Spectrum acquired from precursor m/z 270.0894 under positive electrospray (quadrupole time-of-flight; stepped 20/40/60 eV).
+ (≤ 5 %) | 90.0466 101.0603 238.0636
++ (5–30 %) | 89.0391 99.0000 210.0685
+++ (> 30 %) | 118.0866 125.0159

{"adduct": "[M+H]+", "formula": "C13H16ClNO3", "fragments": "210.0685 C11H13ClNO+, 125.0159 C7H6Cl+, 118.0866 C5H12NO2+", "groups": "ester, amide, methoxy, benzene ring, aryl chloride", "smiles": "COC(=O)C(C)(C)NC(=O)Cc1ccc(Cl)cc1"}
